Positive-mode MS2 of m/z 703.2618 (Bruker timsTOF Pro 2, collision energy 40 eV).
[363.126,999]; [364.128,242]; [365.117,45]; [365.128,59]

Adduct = [2M+Na]+
Formula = C18H20N4OS
Fragments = 363.126 C18H20N4NaOS+
